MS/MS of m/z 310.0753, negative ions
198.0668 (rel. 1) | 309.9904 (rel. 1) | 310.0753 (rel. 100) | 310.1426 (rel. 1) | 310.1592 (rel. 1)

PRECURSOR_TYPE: [M-H]-. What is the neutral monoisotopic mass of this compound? 311.0825. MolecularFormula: C17H14ClN3O. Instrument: Orbitrap ID-X. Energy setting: NCE 20%.
